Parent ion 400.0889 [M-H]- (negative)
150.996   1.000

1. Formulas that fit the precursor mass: C11H21F5N3O3PS (+0.1 ppm), C20H20ClN3O2S (-0.7 ppm), C28H16ClN (-2.4 ppm), C10H20FN7O5S2 (+2.6 ppm); 91 CHNOPSFCl formulas within 5 ppm
2. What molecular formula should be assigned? C20H20ClN3O2S
3. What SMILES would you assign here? O=C(NCCn1cnc2ccsc2c1=O)C1(c2ccc(Cl)cc2)CCCC1
4. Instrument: Orbitrap ID-X
5. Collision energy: NCE 60
